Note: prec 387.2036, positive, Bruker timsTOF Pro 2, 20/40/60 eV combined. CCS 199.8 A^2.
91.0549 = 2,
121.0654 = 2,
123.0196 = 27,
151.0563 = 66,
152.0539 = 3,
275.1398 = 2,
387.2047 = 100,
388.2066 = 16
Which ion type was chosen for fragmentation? [M+H]+. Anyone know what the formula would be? C20H26N4O4. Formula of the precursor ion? C20H27N4O4+. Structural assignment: COc1cc(CN2CCC(NC(=O)c3cnn4c3OCCC4)C2)cc(OC)c1. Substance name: N-{1-[(3,5-dimethoxyphenyl)methyl]pyrrolidin-3-yl}-5H,6H,7H-pyrazolo[3,2-b][1,3]oxazine-3-carboxamide.
